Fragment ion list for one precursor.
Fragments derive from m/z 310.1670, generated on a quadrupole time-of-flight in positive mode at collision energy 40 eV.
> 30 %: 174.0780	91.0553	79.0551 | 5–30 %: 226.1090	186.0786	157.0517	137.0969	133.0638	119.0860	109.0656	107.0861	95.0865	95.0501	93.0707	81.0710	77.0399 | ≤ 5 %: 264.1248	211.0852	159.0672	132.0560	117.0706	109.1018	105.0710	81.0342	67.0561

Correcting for [M+H]+, the parent compound comes out at 310.1670 - 1.0073 = 309.1597 Da.
Within 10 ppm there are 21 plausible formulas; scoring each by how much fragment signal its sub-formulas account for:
C14H20FN5O2 -1.2 ppm, 91%
C17H19N5O +2.5 ppm, 95%
C16H23NO5 +6.8 ppm, 85%
C14H25F2NO2S +7.5 ppm, 74%
C14H23N5OS -8.4 ppm, 87%
C17H19N5O accounts for the largest share of fragment intensity and is selected (+2.5 ppm, RDBE 11).
Reading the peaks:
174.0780 C8H8N5+, loss of C9H12O
137.0969 C9H13O+, loss of C8H7N5
109.0656 C7H9O+, loss of C10H11N5
91.0553 C7H7+, loss of C10H13N5O
81.0710 C6H9+, loss of C11H11N5O
79.0551 C6H7+, loss of C11H13N5O
77.0399 C6H5+, loss of C11H15N5O
Result: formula C17H19N5O, SMILES c1cnc(-c2ccnc(NC3C4CCOC4C34CCC4)n2)cn1
